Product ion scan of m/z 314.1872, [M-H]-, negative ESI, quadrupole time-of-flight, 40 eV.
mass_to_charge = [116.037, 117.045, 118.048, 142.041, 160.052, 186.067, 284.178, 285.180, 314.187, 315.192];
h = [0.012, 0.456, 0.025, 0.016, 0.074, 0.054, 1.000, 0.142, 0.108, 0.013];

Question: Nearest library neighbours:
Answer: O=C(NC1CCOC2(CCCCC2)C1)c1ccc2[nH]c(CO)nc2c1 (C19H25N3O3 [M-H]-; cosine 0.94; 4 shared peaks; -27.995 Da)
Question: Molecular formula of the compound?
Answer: C18H25N3O2
Question: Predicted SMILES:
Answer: CC(CC1CCCCC1)NC(=O)c1cccc2[nH]c(CO)nc12
